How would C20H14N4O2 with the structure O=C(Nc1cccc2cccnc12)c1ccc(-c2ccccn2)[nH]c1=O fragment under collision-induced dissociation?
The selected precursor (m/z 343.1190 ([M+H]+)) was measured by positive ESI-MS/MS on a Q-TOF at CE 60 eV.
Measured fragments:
89.0393, 10.0 | 116.0501, 100.0 | 128.0501, 4.9 | 142.0532, 10.4 | 143.0608, 20.8 | 145.0765, 4.2 | 155.0609, 5.5 | 171.0559, 18.8 | 199.0510, 18.8
